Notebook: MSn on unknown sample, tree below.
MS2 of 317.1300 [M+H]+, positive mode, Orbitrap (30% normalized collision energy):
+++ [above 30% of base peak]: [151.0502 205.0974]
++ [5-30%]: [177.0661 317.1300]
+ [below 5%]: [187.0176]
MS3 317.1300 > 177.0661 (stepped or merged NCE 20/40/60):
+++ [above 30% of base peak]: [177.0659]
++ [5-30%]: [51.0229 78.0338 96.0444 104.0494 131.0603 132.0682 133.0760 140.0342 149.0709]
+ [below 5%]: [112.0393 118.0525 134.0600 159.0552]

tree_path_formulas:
C17H18FN2O3+ -(C8H9FO)-> C9H9N2O2+
Question: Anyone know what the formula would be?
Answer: C17H17FN2O3
Question: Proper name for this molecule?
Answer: 6-[4-(4-fluorophenoxy)piperidin-1-yl]pyridine-3-carboxylic acid
Question: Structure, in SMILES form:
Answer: O=C(O)c1ccc(N2CCC(Oc3ccc(F)cc3)CC2)nc1
